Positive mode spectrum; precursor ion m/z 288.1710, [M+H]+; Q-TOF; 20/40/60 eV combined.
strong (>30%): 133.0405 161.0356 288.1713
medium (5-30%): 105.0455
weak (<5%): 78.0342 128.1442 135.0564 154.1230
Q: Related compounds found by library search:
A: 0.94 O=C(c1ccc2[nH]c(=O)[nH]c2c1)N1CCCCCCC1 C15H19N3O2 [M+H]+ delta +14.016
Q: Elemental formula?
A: C16H21N3O2
Q: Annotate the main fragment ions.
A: 161.0356 C8H5N2O2+; 133.0405 C7H5N2O+; 105.0455 C6H5N2+
Q: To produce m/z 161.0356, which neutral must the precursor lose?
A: C8H17N
Q: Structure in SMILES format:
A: CCC1CCC(C)N(C(=O)c2ccc3[nH]c(=O)[nH]c3c2)C1
